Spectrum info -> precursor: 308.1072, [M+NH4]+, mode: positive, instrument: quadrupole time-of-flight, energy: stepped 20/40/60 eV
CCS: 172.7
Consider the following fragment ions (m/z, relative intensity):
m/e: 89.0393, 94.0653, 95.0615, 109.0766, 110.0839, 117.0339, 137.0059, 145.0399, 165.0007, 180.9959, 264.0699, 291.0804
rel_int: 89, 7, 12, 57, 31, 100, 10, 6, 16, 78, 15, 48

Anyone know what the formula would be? C14H14N2O3S
SMILES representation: CC1(C)CC1(C#N)NS(=O)(=O)c1cccc2ccoc12
Assigned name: N-(1-cyano-2,2-dimethylcyclopropyl)-1-benzofuran-7-sulfonamide
